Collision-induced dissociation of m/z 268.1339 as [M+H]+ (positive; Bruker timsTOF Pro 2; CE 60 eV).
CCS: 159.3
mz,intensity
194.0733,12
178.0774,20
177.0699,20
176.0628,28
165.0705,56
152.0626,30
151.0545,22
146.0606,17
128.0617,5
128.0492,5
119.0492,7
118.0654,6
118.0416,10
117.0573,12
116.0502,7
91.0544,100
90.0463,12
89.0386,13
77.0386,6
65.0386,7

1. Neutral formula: C17H17NO2
2. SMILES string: O=C(c1ccccc1Cc1ccccc1)N1CC(O)C1
3. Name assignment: 1-(2-benzylbenzoyl)azetidin-3-ol
